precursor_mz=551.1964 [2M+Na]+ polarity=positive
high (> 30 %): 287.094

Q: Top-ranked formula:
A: C12H16N4OS
Q: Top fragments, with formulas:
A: 287.094 C12H16N4NaOS+
Q: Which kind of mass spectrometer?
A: Bruker timsTOF Pro 2
Q: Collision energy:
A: 20 eV
Q: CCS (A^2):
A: 231.3
